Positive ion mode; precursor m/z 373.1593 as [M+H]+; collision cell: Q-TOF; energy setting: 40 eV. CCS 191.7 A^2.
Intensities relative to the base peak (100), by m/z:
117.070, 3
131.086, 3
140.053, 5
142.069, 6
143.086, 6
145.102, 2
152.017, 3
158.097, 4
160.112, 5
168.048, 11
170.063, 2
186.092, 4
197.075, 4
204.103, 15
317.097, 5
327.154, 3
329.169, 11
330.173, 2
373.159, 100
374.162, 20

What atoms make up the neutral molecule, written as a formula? C20H24N2O3S
Which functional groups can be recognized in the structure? carboxylic acid; amide; benzene ring; piperidine; thiazole
Translate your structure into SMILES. CC(C)(C)c1ncsc1C(=O)N1CCC(C(=O)O)(c2ccccc2)CC1
